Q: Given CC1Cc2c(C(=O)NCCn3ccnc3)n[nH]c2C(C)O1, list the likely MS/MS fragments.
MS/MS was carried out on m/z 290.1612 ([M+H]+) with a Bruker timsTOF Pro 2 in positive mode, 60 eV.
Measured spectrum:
strong (>30%): 134.0722 [C7H8N3+]
medium (5-30%): 77.0401 106.0414 [C5H4N3+] 135.0560 [C7H7N2O+] 178.0986 [C9H12N3O+]
weak (<5%): 80.0505 [C5H6N+] 108.0564 [C5H6N3+] 179.0825 [C9H11N2O2+]
CCS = 174.3
